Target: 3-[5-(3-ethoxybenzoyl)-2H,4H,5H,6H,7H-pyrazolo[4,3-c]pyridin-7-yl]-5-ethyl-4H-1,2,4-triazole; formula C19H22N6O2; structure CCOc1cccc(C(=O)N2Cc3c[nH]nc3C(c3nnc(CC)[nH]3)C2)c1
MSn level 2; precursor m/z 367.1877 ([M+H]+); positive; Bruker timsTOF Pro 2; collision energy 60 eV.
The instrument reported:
77.039: 50.9 "C6H5+";
91.055: 42.1 "C7H7+";
93.034: 31.2 "C6H5O+";
121.029: 35.4 "C7H5O2+";
121.065: 100.0 "C8H9O+";
149.060: 76.9 "C9H9O2+";
175.099: 67.4 "C9H11N4+";
202.110: 75.9 "C10H12N5+"
CCS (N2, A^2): 190.6
